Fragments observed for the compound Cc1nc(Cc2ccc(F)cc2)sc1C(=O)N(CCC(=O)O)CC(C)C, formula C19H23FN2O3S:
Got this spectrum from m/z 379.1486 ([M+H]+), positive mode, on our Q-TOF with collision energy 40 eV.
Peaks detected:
98.024  5%; 109.045  9%; 112.022  28%; 130.087  6%; 143.094  2%; 144.102  4%; 153.017  4%; 162.072  3%; 206.044  25%; 208.060  19%; 234.039  100%; 252.049  3%; 263.065  5%; 307.128  7%; 323.086  4%; 379.150  37%
CCS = 190.9
